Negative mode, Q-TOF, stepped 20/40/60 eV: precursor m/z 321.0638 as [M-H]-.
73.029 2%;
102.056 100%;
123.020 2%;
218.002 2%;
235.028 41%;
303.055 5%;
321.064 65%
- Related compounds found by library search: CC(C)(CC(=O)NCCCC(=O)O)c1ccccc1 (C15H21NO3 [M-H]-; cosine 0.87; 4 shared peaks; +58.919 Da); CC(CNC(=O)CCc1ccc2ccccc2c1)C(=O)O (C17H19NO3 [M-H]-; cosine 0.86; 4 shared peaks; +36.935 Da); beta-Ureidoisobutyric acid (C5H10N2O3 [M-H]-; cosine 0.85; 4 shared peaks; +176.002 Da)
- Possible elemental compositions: C15H15ClN2O4 (-3.0 ppm), C9H19FO9S (-7.2 ppm), C9H12F6N4S (+7.4 ppm), C9H21ClFN2O3PS (+8.6 ppm); 81 CHNOPSFCl formulas within 10 ppm
- From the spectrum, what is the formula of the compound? C15H15ClN2O4
- Formula, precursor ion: C15H14ClN2O4-
- Can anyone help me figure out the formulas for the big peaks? 303.055 C15H12ClN2O3-, 235.028 C11H8ClN2O2-, 102.056 C4H8NO2-
- What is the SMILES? C(C)(CNC(=O)Cc1coc(-c2ccc(Cl)cc2)n1)C(=O)O
- Name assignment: 3-{2-[2-(4-chlorophenyl)-1,3-oxazol-4-yl]acetamido}-2-methylpropanoic acid
